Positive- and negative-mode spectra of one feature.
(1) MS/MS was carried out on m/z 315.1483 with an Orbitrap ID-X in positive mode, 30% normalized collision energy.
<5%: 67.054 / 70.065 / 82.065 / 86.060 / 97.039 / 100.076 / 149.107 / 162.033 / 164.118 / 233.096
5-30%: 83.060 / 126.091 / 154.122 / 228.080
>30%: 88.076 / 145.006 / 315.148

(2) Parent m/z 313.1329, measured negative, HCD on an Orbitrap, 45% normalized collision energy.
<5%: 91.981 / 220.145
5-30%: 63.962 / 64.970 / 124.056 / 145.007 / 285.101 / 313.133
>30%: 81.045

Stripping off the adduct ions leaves 314.1410 from 315.1483 as [M+H]+; 314.1402 from 313.1329 as [M-H]-.
Q: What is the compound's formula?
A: C13H22N4O3S
Q: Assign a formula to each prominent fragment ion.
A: from the [M-H]- precursor, 285.101 C11H17N4O3S-; 145.007 C4H5N2O2S-; 81.045 C4H5N2-; 64.970 HO2S-; 63.962 O2S-
Q: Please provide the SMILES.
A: Cn1cc(S(=O)(=O)NCC2(N3CCOCC3)CCC2)cn1
